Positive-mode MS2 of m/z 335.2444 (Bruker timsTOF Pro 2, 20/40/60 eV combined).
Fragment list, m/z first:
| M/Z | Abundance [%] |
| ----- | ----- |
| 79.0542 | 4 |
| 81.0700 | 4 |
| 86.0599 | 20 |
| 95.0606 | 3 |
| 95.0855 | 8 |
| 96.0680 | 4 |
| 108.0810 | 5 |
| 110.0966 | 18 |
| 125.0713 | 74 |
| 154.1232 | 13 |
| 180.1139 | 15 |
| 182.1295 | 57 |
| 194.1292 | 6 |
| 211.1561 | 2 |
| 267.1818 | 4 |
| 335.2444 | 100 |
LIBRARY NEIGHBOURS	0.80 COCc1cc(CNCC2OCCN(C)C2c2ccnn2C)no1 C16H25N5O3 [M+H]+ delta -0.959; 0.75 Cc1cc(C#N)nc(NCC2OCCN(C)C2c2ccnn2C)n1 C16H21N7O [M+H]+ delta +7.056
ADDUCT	[M+H]+
CANDIDATE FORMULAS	C18H30N4O2 (+0.7 ppm), C11H30N10S (-1.3 ppm), C16H35N2O3P (-4.2 ppm), C11H27FN10O (+5.4 ppm); 13 CHNOPSFCl formulas within 10 ppm
FORMULA	C18H30N4O2
FRAGMENTS	182.1295 C9H16N3O+, 125.0713 C6H9N2O+, 86.0599 C4H8NO+
RDBE	6
NAME	N-{[(2S,3S)-4-methyl-3-(1-methyl-1H-pyrazol-5-yl)morpholin-2-yl]methyl}-5-oxaspiro[3.5]nonan-8-amine
SMILES	CN1CCOC(CNC2CCOC3(CCC3)C2)C1c1ccnn1C
